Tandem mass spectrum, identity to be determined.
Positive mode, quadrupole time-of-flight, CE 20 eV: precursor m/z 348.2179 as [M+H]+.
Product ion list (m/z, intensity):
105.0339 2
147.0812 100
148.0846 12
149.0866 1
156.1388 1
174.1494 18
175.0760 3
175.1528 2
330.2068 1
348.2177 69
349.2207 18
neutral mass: 347.2097
precursor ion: C20H30NO4+
fragments: 175.0760 C11H11O2+; 174.1494 C9H20NO2+; 147.0812 C10H11O+
formula: C20H29NO4
rdbe: 7
smiles: O=C(N1CCC(CCO)(CCO)CC1)C1(c2ccccc2)CCCO1
